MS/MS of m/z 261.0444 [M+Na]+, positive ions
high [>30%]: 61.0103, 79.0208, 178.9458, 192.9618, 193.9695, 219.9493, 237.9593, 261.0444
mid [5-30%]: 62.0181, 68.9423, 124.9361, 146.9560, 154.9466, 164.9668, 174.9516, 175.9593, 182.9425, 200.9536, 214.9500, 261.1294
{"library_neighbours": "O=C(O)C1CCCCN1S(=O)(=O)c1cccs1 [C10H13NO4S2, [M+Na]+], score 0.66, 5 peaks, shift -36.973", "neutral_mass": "238.0554", "candidate_formulas": "C11H8F2N2O2 (-0.9 ppm), C12H12FO2P (-3.0 ppm), C8H15ClN2O2S (+3.8 ppm), C14H7FN2O (+3.9 ppm), C7H15N2O3PS (+4.5 ppm); 9 CHNOPSFCl formulas within 5 ppm", "formula": "C11H8F2N2O2", "precursor_ion": "C11H8F2N2NaO2+", "instrument": "Orbitrap ID-X", "collision_energy": "merged NCE 15/20/60"}
